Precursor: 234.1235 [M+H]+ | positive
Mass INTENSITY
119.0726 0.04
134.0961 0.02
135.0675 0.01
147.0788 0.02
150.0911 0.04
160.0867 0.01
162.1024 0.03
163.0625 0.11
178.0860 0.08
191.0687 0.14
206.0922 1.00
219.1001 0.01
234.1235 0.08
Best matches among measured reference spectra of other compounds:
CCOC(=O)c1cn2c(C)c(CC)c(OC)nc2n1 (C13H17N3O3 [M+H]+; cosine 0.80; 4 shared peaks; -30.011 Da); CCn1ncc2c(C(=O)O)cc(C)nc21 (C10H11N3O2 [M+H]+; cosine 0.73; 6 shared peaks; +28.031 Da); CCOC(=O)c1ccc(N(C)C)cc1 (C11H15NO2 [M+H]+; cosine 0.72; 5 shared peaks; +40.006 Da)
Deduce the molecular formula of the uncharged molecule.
C12H15N3O2
Which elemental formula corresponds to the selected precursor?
C12H16N3O2+
Annotated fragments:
206.0922 C10H12N3O2+, 191.0687 C9H9N3O2+
Write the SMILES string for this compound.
CCc1cc(C(=O)O)c2c(C)nn(CC)c2n1
Which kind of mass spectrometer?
Orbitrap ID-X
Energy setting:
NCE 45%
